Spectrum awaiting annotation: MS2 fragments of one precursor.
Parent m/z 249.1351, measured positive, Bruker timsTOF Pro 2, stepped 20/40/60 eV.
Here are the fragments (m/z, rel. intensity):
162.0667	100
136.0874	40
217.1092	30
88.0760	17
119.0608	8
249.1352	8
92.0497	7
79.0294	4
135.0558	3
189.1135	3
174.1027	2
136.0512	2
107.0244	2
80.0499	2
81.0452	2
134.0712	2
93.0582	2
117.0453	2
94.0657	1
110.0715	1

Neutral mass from [M+H-CH3OH]+: 249.1351 + 31.0189 = 280.1540 Da.
Within 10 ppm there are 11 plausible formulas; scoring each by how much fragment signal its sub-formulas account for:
C13H20N4O3 +1.8 ppm, 96%
C10H21FN4O4 -2.3 ppm, 10%
C13H28O2S2 +3.4 ppm, 13%
C11H25N2O4P -4.1 ppm, 11%
Note: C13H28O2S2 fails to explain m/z 162.0667, but C13H20N4O3 accounts for it as C8H8N3O+.
Scoring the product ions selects C13H20N4O3 (mass error +1.8 ppm, RDBE 6).
Assign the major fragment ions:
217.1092 C11H13N4O+, loss of methanol (CH4O)
162.0667 C8H8N3O+, loss of C4H9NO
136.0874 C7H10N3+, loss of C5H7NO2
119.0608 C7H7N2+, loss of C5H10N2O2
88.0760 C4H10NO+, loss of C8H7N3O
79.0294 C4H3N2+, loss of C8H14N2O2
The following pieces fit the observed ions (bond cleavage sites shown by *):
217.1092 *C(*)C(C)NC(=O)Nc1ccc(C2CC2)nn1
162.0667 *C(=O)Nc1ccc(C2CC2)nn1
136.0874 *Nc1ccc(C2CC2)nn1
119.0608 *c1ccc(C2CC2)nn1
Record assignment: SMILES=COC(OC)C(C)NC(=O)Nc1ccc(C2CC2)nn1; formula=C13H20N4O3
